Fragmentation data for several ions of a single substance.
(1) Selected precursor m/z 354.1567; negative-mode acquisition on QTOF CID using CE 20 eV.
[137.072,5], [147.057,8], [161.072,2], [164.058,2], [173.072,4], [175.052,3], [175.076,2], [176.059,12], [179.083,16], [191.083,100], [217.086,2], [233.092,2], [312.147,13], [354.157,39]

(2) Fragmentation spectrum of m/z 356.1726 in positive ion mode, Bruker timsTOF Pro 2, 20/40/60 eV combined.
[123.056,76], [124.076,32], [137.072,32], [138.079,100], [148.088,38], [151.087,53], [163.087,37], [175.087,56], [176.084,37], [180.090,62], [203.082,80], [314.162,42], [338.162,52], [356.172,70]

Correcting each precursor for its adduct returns 355.1640 from 354.1567 as [M-H]-; 355.1653 from 356.1726 as [M+H]+.
FORMULA: C18H21N5O3
FRAGMENTS: from the [M+H]+ precursor, 338.162 C18H20N5O2+, 314.162 C16H20N5O2+, 203.082 C11H11N2O2+, 175.087 C10H11N2O+, 151.087 C8H11N2O+
SMILES: COc1ccc(NC(C)=O)c(NCc2cc(-c3cnn(C)c3C)no2)c1
